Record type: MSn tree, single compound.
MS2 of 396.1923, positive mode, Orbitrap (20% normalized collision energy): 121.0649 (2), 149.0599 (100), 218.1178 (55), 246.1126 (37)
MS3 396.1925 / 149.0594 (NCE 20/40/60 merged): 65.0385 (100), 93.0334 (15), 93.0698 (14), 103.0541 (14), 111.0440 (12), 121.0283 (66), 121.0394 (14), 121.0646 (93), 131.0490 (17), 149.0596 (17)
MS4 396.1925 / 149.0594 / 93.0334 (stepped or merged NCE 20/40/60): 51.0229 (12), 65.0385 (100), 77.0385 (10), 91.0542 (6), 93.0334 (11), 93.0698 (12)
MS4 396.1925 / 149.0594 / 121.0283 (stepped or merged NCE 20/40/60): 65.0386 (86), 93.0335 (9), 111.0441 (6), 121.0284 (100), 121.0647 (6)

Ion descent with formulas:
C22H26N3O4+, minus C13H17N3O2 gives C9H9O2+, minus C3H4O gives C6H5O+
C22H26N3O4+, minus C13H17N3O2 gives C9H9O2+, minus C2H4 gives C7H5O2+
- Which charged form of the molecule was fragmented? [M+H]+
- MolecularFormula: C22H25N3O4
- Candidate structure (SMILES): c1ccc(C(=O)N2CCCC2C(=O)Nc2cccc(C(=O)NC)c2)c(OCC)c1
